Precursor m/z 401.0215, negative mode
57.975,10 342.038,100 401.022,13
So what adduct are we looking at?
[M-H]-
Formulas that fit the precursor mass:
C18H20Cl2O2S2 (+1.5 ppm), C16H11ClN6O3S (-3.5 ppm), C9H16ClF4N4O3PS (-4.4 ppm); 139 CHNOPSFCl formulas within 5 ppm
What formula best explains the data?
C16H11ClN6O3S
Precursor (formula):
C16H10ClN6O3S-
Peak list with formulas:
342.038 C15H9ClN5O3-, 57.975 CNS-
RDBE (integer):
14
Detected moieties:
nitro; benzene ring; pyrazole; aryl chloride
What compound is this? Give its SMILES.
c1ccc(N=Nc2c(-c3ccc([N+](=O)[O-])cc3)[nH]n(C(N)=S)c2=O)cc1Cl
Instrument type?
Orbitrap ID-X
CE:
NCE 15
